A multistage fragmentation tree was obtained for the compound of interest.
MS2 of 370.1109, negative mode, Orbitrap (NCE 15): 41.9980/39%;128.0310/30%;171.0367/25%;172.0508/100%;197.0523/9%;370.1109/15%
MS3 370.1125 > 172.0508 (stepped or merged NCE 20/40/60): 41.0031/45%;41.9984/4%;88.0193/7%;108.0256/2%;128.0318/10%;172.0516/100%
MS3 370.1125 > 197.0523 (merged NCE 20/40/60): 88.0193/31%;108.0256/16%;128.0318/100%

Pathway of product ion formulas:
C18H14F2N5O2- -(C9H8F2N2O)-> C9H6N3O-
1. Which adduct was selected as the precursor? [M-H]-
2. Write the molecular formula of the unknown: C18H15F2N5O2
3. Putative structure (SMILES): O=C(NCCn1nc(-c2cccnc2)ccc1=O)Nc1ccc(F)cc1F
